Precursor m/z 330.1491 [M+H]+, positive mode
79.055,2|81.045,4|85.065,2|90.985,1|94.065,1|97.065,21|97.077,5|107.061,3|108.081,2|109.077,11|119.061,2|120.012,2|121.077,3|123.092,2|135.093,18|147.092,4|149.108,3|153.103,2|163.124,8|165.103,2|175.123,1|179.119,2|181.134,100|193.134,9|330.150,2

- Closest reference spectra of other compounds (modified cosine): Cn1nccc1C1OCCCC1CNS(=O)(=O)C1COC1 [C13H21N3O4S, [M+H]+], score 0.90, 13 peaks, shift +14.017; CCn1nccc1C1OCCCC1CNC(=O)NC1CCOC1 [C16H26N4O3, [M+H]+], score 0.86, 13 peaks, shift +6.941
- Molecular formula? C14H23N3O4S
- Which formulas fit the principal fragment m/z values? 193.134 C11H17N2O+; 181.134 C10H17N2O+; 135.093 C8H11N2+; 109.077 C6H9N2+; 97.065 C6H9O+
- Propose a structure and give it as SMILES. CCn1nccc1C1OCCCC1CNS(=O)(=O)C1COC1
- MS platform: Bruker timsTOF Pro 2
- Energy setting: 40 eV
- CCS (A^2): 170.6
